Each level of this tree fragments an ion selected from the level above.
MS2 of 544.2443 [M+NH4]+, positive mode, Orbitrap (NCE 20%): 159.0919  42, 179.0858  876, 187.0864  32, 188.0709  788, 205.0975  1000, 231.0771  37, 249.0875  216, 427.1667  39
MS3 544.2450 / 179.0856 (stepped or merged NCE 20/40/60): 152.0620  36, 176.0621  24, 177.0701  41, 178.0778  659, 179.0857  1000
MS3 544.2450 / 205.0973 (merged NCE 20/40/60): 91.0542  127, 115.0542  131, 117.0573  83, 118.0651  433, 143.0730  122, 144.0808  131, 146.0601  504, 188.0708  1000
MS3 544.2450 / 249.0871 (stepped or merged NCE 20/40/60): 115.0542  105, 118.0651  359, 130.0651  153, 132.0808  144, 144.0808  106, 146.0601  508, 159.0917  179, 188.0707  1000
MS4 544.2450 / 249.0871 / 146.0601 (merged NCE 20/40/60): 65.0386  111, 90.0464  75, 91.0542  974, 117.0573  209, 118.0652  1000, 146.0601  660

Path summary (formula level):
C31H34N3O6+, minus C17H23N3O6 gives C14H11+
C31H34N3O6+, minus C20H21NO4 gives C11H13N2O2+
C31H34N3O6+, minus C19H21NO2 gives C12H13N2O4+, minus C3H5NO3 gives C9H8NO+
1. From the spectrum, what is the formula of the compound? C31H30N2O6
2. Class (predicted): Benzenoids > Fluorenes
3. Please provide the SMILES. CC(C)(C)OC(=O)n1cc(CC(NC(=O)OCC2c3ccccc3-c3ccccc32)C(=O)O)c2ccccc21
4. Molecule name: Fmoc-D-Trp(Boc)-OH
